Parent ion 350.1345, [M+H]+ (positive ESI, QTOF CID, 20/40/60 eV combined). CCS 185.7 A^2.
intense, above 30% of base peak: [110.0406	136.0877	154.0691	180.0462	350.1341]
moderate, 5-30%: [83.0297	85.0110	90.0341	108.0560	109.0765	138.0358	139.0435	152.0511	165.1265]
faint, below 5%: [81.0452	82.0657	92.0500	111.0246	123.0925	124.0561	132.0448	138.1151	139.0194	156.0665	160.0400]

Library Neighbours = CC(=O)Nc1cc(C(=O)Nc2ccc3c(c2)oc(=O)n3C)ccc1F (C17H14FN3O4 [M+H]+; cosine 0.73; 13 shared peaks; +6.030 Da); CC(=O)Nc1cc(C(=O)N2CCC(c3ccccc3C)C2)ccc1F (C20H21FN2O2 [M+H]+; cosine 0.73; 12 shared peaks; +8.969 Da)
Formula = C17H20FN3O2S
Precursor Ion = C17H21FN3O2S+
Fragments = 180.0462 C9H7FNO2+, 154.0691 C8H12NS+, 152.0511 C8H7FNO+, 139.0435 C7H6FNO+, 138.0358 C7H5FNO+, 110.0406 C6H5FN+, 92.0500 C6H6N+, 90.0341 C6H4N+
Smiles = CC(=O)Nc1cc(C(=O)NCCc2csc(C(C)C)n2)ccc1F
